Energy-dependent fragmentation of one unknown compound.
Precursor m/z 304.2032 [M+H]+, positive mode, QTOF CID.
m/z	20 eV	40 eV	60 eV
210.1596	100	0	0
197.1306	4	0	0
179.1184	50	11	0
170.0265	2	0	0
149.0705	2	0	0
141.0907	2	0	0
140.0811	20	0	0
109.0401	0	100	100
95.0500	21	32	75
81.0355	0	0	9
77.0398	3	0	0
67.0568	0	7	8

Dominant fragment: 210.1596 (C11H20N3O+) at low energy, 109.0401 (C5H5N2O+) at high energy.
Formula: C17H25N3O2
Smiles: CCC(CC)n1nc(C(=O)N(C)Cc2ccoc2C)cc1C
